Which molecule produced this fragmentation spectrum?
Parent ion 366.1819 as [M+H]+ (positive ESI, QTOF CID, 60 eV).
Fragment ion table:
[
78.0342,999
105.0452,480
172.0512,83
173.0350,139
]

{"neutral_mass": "365.1739", "precursor_ion": "C21H24N3O3+", "fragments": "173.0350 C9H5N2O2+, 172.0512 C9H6N3O+", "formula": "C21H23N3O3", "rdbe": "12", "groups": "amide, benzene ring, pyridine, pyrimidine", "smiles": "CC(C)(C)c1ccc(OCCNC(=O)c2cnc3ccccn3c2=O)cc1"}
